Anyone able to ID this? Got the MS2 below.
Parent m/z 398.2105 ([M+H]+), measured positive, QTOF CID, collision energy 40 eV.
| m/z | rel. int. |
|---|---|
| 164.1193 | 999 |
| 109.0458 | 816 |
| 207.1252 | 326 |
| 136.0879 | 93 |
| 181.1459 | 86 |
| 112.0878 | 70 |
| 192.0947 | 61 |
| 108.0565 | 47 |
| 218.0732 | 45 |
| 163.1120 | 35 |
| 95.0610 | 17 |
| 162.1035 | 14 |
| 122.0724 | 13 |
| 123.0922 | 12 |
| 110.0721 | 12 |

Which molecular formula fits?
C20H24FN7O
In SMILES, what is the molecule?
Cn1cc(N2CCCC(NC(=O)Nc3ccnn3Cc3ccc(F)cc3)C2)cn1
